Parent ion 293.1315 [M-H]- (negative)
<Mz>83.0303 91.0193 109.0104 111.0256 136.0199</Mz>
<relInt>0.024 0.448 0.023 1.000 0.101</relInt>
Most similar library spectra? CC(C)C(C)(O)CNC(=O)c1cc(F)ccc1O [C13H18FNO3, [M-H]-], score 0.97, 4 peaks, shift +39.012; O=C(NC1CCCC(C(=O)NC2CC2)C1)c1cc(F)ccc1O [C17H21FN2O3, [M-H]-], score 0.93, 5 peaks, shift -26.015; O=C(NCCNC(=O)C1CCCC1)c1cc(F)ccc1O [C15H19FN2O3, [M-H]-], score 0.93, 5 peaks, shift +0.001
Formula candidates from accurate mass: C15H19FN2O3 (+2.7 ppm), C15H19F5 (-6.5 ppm), C10H19F5N2O2 (+7.2 ppm), C15H22ClF3 (+8.7 ppm), C10H17F3N6O (-9.6 ppm); 26 CHNOPSFCl formulas within 10 ppm
State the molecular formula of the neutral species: C15H19FN2O3
Fragment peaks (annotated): 136.0199 C7H3FNO-, 111.0256 C6H4FO-, 91.0193 C6H3O-
Substructures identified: amide; phenol; benzene ring; pyrrolidine; aryl fluoride
Q: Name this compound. 5-fluoro-2-hydroxy-N-[1-(2-methylpropanoyl)pyrrolidin-3-yl]benzamide
Resolved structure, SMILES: CC(C)C(=O)N1CCC(NC(=O)c2cc(F)ccc2O)C1
MS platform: Bruker timsTOF Pro 2
CE: 60 eV
Collision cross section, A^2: 173.4
